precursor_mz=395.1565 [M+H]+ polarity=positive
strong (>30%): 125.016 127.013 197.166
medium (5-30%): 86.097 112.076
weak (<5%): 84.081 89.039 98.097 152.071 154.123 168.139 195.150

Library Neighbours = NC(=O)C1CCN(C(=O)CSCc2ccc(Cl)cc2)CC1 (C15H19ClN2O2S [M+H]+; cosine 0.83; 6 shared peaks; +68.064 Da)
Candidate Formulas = C14H23FN4O8 (-1.9 ppm), C10H28ClFN8OS2 (-2.0 ppm), C13H26F4N4OS2 (+2.0 ppm), C20H27ClN2O2S (+2.7 ppm), C16H27ClN2O7 (-3.7 ppm); 135 CHNOPSFCl formulas within 10 ppm
Formula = C20H27ClN2O2S
Fragments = 197.166 C11H21N2O+, 168.139 C10H18NO+, 125.016 C7H6Cl+, 112.076 C6H10NO+, 98.097 C6H12N+, 86.097 C5H12N+, 84.081 C5H10N+
Smiles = O=C(CSCc1ccc(Cl)cc1)N1CCCC(C(=O)N2CCCCC2)C1
Instrument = Bruker timsTOF Pro 2
Collision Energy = 40 eV
Ccs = 189.0
